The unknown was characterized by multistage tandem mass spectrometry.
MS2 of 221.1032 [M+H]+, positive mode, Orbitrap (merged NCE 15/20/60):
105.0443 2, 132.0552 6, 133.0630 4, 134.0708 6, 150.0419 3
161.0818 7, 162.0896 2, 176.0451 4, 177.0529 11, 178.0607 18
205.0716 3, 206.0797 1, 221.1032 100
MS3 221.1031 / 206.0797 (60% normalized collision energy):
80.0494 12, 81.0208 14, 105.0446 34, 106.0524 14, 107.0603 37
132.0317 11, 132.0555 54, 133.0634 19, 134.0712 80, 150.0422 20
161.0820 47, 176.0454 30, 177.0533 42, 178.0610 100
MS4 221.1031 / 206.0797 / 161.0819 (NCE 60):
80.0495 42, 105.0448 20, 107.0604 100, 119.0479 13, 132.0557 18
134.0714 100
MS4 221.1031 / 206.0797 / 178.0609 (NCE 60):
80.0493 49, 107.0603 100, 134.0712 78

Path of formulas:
C10H13N4O2+, minus CH3 gives C9H10N4O2+, minus CHO2 gives C8H9N4+
C10H13N4O2+, minus CH3 gives C9H10N4O2+, minus CH2N gives C8H8N3O2+
- Identify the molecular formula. C10H12N4O2
- Elucidated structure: CN(C)c1ncnc2c1cc(C(=O)O)n2C
